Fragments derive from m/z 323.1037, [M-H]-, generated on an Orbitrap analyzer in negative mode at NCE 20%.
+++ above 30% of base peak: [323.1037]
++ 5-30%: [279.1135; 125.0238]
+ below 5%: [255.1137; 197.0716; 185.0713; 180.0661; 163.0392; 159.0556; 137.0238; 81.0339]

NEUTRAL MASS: 324.1110
PRECURSOR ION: C18H15N2O4-
FRAGMENTS: 279.1135 C17H15N2O2-; 125.0238 C6H5O3-
FORMULA: C18H16N2O4
SMILES: Cc1cc(OC2CN(C(=O)c3ccc4[nH]ccc4c3)C2)cc(=O)o1
